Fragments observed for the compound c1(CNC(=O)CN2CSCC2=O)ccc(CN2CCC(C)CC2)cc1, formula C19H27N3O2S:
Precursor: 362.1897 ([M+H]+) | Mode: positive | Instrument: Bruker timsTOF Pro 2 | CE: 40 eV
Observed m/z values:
> 30 %: 116.0171 [C4H6NOS+]; 144.0118 [C5H6NO2S+]; 88.0217 [C3H6NS+]
5–30 %: 173.1084 [C11H13N2+]; 132.0813 [C9H10N+]; 120.0814 [C8H10N+]; 189.1039 [C11H13N2O+]; 119.0746 [C8H9N+]; 202.1601 [C14H20N+]; 98.0967 [C6H12N+]; 91.0541 [C7H7+]
≤ 5 %: 263.0843 [C13H15N2O2S+]; 161.1059 [C10H13N2+]; 100.1109 [C6H14N+]; 160.0758 [C10H10NO+]
Ion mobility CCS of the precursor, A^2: 182.5
